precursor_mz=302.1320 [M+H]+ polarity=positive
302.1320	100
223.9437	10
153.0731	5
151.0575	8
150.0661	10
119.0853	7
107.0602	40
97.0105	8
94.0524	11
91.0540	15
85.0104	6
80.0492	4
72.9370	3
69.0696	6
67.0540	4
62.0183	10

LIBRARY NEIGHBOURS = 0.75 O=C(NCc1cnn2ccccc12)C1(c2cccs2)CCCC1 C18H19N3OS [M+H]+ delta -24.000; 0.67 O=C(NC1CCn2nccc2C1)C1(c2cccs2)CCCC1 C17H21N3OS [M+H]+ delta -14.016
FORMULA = C16H19N3OS
FRAGMENTS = 151.0575 C9H11S+; 150.0661 C7H8N3O+; 107.0602 C6H7N2+; 97.0105 C5H5S+; 94.0524 C5H6N2+
GROUPS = amide; thiophene; pyrimidine
SMILES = O=C(NCCc1cncnc1)C1(c2cccs2)CCCC1
INSTRUMENT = Orbitrap ID-X, MSn scans merged into one pseudo-MS2
COLLISION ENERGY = NCE 15/20/30/40/60 merged
